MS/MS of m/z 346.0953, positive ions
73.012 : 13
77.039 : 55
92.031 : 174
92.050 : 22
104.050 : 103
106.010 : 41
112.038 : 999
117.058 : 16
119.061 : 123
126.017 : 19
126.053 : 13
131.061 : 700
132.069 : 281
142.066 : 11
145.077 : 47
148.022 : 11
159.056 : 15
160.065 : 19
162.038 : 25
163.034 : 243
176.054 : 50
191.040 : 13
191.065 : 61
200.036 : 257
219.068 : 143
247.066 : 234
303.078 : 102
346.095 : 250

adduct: [M+H]+
neutral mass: 345.0871
formula: C13H14F3N5OS
smiles: CC(SCc1nnnn1-c1ccccc1)C(=O)NCC(F)(F)F
name: 2-{[(1-phenyl-1H-1,2,3,4-tetrazol-5-yl)methyl]sulfanyl}-N-(2,2,2-trifluoroethyl)propanamide
instrument: Bruker timsTOF Pro 2
collision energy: 20/40/60 eV combined
ccs: 171.9
